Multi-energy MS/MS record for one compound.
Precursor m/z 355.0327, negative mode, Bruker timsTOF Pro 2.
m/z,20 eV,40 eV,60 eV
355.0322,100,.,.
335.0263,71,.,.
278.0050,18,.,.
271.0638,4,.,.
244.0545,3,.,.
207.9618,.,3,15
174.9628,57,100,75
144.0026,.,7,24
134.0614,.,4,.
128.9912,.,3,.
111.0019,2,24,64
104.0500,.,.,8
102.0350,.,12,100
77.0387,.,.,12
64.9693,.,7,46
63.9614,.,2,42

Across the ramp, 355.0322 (C15H13ClFN2O3S-) is the base peak at the low end and 102.0350 (C7H4N-) at the high end.
{"adduct": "[M-H]-", "fragments": "335.0263 C15H12ClN2O3S-, 278.0050 C13H9ClNO2S-, 174.9628 C6H4ClO2S-, 102.0350 C7H4N-, 77.0387 C6H5-, 64.9693 HO2S-, 63.9614 O2S-", "formula": "C15H14ClFN2O3S", "smiles": "CNC(=O)c1cccc(CNS(=O)(=O)c2cccc(Cl)c2F)c1"}
